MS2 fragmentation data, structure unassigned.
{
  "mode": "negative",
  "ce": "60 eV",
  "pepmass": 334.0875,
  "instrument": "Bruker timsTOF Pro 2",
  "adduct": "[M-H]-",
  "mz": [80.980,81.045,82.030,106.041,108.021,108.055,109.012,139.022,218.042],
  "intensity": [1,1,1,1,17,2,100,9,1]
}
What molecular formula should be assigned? C15H17N3O4S
Structure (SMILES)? CC(C)(C(=O)O)n1cc(NC(=O)c2cc3c(s2)CCOC3)cn1
